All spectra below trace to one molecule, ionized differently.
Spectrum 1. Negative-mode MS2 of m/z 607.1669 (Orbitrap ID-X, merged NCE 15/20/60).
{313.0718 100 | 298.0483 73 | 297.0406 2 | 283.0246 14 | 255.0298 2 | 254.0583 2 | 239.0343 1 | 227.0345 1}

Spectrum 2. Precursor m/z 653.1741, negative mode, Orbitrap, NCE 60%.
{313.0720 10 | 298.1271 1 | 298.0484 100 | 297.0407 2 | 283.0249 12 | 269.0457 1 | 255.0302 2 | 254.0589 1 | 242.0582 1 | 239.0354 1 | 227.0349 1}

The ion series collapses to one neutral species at 608.1742 from 607.1669 as [M-H]-; 608.1759 from 653.1741 as [M+HCOO]-.
Formula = C28H32O15
Fragments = from the [M+HCOO]- precursor, 313.0720 C17H13O6-, 298.0484 C16H10O6-
Np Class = Shikimates and Phenylpropanoids; Isoflavonoids
Smiles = COc1ccc(-c2coc3cc(OC4OC(COC5OCC(O)C(O)C5O)C(O)C(O)C4O)c(OC)c(O)c3c2=O)cc1
Name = Kakkalide
Main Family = Fabaceae
